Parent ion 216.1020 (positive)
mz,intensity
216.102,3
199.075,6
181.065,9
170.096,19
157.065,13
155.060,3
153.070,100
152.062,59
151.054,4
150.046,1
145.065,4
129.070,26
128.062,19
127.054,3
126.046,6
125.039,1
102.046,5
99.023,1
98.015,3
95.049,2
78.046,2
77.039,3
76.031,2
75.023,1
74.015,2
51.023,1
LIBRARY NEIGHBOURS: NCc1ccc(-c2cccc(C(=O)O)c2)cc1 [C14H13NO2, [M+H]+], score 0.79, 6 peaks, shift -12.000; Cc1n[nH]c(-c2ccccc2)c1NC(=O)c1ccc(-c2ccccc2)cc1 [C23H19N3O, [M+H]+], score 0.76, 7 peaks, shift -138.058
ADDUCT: [M+H]+
NEUTRAL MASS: 215.0946
FORMULA: C13H13NO2
PRECURSOR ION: C13H14NO2+
FRAGMENTS: 153.070 C12H9+, 152.062 C12H8+, 129.070 C10H9+
CLASS: Benzenoids > Naphthalenes
SMILES: NC(Cc1cccc2ccccc12)C(=O)O
INSTRUMENT: Orbitrap ID-X, MSn scans merged into one pseudo-MS2
COLLISION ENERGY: NCE 20/30/40/60 merged
